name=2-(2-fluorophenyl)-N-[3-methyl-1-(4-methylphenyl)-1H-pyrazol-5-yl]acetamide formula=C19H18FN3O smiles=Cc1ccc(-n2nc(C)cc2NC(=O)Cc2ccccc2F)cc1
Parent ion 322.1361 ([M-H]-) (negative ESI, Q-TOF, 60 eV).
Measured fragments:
**big peaks** 109.046
**mid-size peaks** 89.040	130.067	182.061
**small peaks** 116.051	131.038	221.109
